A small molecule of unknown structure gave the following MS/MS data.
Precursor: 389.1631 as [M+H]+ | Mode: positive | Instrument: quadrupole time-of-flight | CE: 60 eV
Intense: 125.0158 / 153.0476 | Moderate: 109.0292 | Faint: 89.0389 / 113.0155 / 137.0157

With [M+H]+ as the ion type, we get M = 389.1631 - 1.0073 = 388.1558.
formula_candidates=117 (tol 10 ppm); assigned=C21H25ClN2O3; error=+1.2 ppm; rdbe=10
Identify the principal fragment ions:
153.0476 C9H10Cl+, loss of C12H16N2O3
125.0158 C7H6Cl+, loss of C14H20N2O3; chlorobenzyl
109.0292 C6H5O2+, loss of C15H21ClN2O
Pieces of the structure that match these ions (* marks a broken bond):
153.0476 *C(C)(C)c1ccc(Cl)cc1
109.0292 *C(=O)c1ccoc1C
Note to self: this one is Cc1occc1C(=O)NC1CCN(C(=O)C(C)(C)c2ccc(Cl)cc2)CC1, C21H25ClN2O3.
